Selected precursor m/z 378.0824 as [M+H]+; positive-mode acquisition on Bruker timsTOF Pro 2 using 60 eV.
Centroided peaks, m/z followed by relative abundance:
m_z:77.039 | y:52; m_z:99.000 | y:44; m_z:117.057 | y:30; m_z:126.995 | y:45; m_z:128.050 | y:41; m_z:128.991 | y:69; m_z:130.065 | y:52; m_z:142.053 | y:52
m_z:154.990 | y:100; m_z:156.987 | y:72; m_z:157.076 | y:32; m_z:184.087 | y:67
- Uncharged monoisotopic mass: 377.0743
- From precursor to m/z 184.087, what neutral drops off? C7H5ClF2O2
- Chemical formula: C18H14ClF2N3O2
- Write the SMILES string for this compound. Cc1cn(-c2ccccc2)nc1NC(=O)c1cc(Cl)ccc1OC(F)F
- Common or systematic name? 5-chloro-2-(difluoromethoxy)-N-(4-methyl-1-phenyl-1H-pyrazol-3-yl)benzamide
